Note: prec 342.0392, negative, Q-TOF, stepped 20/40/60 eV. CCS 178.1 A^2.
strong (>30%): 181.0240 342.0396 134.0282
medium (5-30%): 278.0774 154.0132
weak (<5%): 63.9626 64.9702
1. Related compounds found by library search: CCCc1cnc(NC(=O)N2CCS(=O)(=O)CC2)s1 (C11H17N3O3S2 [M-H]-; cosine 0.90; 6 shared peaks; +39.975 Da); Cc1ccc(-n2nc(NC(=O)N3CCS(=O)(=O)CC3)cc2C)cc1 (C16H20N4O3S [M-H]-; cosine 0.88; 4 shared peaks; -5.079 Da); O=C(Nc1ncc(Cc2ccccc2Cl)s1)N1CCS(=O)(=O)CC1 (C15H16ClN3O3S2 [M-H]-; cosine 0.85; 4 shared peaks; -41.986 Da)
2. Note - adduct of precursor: [M-H]-
3. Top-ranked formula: C13H14FN3O3S2
4. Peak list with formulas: 278.0774 C13H13FN3OS-; 181.0240 C8H6FN2S-; 154.0132 C7H5FNS-; 134.0282 C4H8NO2S-; 63.9626 O2S-
5. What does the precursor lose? O2S (sulfur dioxide) to 278.0774
6. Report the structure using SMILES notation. Cc1cc2sc(NC(=O)N3CCS(=O)(=O)CC3)nc2cc1F
